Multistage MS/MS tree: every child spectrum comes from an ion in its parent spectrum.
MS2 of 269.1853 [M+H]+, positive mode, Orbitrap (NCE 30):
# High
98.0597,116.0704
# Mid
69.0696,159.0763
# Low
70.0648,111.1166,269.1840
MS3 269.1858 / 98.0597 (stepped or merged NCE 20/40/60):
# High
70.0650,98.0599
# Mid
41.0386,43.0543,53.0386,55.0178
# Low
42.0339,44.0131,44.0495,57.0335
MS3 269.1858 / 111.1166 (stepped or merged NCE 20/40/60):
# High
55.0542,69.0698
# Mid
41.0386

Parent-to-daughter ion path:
C14H25N2O3+, minus C9H17NO2 gives C5H8NO+
C14H25N2O3+, minus C6H10N2O3 gives C8H15+
Question: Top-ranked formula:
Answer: C14H24N2O3
Question: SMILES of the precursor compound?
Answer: CC(NC(=O)NC1CC(C(=O)O)C1)C1CCCCC1
